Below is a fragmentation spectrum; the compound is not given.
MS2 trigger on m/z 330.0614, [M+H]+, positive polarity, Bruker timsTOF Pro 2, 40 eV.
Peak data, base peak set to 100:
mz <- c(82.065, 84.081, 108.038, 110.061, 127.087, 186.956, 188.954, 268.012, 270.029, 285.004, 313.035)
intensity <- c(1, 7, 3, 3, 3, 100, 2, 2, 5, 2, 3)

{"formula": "C13H17BrFN3O", "groups": "secondary amine, urea, benzene ring, piperidine, aryl fluoride, aryl bromide", "smiles": "NC(=O)N1CCC(NCc2cc(Br)ccc2F)CC1", "name": "4-{[(5-bromo-2-fluorophenyl)methyl]amino}piperidine-1-carboxamide"}
